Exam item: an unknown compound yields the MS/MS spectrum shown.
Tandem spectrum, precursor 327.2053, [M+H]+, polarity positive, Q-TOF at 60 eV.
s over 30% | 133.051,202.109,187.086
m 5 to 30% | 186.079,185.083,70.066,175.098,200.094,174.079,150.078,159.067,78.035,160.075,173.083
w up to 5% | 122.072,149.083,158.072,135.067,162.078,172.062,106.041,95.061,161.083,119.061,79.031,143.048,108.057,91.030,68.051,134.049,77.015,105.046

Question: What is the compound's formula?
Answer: C16H22N8
Question: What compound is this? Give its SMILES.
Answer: CC(C)Cn1cnnc1C1CCCN1c1ncnc2c1cnn2C
